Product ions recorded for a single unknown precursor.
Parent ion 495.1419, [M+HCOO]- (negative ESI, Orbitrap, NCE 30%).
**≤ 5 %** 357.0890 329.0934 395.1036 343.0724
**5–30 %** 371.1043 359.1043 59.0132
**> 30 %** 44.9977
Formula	C23H27ClO7
Smiles	c1c(C2OC(CO)C(O)C(O)C2O)ccc(Cl)c1Cc1ccc(OC2CCOC2)cc1
Name	Empagliflozin
